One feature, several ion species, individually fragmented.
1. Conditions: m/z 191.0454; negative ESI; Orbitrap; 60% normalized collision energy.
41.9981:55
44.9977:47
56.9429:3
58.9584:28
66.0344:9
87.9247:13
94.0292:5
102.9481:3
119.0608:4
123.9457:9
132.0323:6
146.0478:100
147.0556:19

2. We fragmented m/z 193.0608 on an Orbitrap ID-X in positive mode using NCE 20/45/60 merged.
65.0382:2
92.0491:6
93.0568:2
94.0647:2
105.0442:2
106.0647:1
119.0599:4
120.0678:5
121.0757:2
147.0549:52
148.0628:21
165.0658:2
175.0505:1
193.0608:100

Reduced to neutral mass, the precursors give 192.0527 from 191.0454 as [M-H]-, 192.0535 from 193.0608 as [M+H]+.
Composition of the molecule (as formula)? C9H8N2O3. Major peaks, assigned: from the [M-H]- precursor, 147.0556 C8H7N2O-; 146.0478 C8H6N2O-; 132.0323 C7H4N2O-; 44.9977 CHO2-; 41.9981 CNO-. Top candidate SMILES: OC(=O)Cc1ccc2[nH]c(=O)[nH]c2c1.
